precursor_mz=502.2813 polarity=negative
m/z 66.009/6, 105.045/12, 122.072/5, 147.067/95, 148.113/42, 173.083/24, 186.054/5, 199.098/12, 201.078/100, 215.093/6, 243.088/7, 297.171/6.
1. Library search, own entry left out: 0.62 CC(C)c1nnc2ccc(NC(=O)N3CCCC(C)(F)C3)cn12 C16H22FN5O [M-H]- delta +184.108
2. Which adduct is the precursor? [M-H]-
3. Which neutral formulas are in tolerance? C29H37N5O3 (-2.1 ppm), C21H44ClF2N5O2S (+2.7 ppm), C27H36F3N5O (+2.7 ppm); 66 CHNOPSFCl formulas within 5 ppm
4. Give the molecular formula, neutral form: C29H37N5O3
5. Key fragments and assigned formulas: 201.078 C10H9N4O-, 199.098 C11H11N4-, 173.083 C9H9N4-, 148.113 C10H14N-, 147.067 C7H7N4-
6. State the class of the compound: Organoheterocyclic compounds > Triazolopyrimidines
7. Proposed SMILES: CCc1cc(CCC2(C3CCCC3)CC(O)=C(Cc3nc4nc(C)cc(C)n4n3)C(=O)O2)cc(CC)n1
8. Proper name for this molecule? Filibuvir
9. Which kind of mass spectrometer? Orbitrap ID-X
10. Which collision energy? NCE 60%
